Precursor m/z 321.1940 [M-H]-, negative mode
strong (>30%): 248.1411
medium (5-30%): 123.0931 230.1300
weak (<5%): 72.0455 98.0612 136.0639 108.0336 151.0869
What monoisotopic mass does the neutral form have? 322.2005. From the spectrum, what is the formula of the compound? C16H26N4O3. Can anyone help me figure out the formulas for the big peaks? 248.1411 C13H18N3O2-; 230.1300 C13H16N3O-; 123.0931 C7H11N2-. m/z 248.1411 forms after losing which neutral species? C3H7NO. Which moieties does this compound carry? amide; alcohol; piperidine; pyrazole. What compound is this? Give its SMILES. CNC(=O)CC1(O)CCCN(C(=O)c2c[nH]nc2C(C)(C)C)C1. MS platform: Bruker timsTOF Pro 2. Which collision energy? 40 eV. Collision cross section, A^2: 172.0.
